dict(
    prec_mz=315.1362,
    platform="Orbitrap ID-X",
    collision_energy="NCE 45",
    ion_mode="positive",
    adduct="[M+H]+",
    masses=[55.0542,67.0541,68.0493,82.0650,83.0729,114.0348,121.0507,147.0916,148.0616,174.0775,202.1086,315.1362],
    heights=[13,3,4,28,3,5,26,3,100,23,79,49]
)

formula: C15H15FN6O
groups: pyridine; pyrrolidine; aryl fluoride
smiles: Fc1ccc(OCC2CCN(c3ccc4nncn4n3)C2)nc1
